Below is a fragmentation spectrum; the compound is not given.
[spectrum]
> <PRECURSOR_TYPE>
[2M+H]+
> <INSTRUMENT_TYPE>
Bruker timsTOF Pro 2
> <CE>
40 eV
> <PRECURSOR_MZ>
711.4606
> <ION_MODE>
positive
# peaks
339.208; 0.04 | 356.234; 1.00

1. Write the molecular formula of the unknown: C21H29N3O2
2. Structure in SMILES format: c1(CNC2CCC(=O)NC23CCC3)cccc(C(=O)N2CCCCC2)c1
